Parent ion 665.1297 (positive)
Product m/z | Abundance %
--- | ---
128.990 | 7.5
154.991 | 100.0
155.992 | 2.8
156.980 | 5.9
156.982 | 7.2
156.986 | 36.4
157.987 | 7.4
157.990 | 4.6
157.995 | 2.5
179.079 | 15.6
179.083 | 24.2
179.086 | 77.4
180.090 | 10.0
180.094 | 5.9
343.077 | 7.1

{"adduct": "[2M+H]+", "neutral_mass": "332.0598", "formula": "C13H17ClN2O4S", "name": "2-chloro-4-(4-methanesulfonyl-1,4-diazepane-1-carbonyl)phenol", "smiles": "CS(=O)(=O)N1CCCN(C(=O)c2ccc(O)c(Cl)c2)CC1", "instrument": "Bruker timsTOF Pro 2", "collision_energy": "60 eV", "ccs": "234.4"}
